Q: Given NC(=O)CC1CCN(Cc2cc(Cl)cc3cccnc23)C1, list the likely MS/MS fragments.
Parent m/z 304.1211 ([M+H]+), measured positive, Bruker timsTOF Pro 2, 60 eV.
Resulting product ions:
114.047  0.060;
140.050  0.118 (C10H6N+);
141.058  1.000 (C10H7N+);
149.016  0.028;
150.012  0.022;
176.027  0.514 (C10H7ClN+)
